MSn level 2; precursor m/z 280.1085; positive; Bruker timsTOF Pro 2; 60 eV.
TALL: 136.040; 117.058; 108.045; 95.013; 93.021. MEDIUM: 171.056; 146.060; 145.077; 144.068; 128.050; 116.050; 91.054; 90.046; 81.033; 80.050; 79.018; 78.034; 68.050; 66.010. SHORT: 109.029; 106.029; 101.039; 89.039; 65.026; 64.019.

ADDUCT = [M+H]+
FORMULA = C16H13N3O2
SMILES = COc1ccc(C(=O)Nc2cncc3ccccc23)cn1
